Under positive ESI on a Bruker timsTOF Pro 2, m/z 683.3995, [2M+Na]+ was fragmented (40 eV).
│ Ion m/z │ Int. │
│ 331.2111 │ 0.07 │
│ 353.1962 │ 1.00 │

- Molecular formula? C18H26N4O2
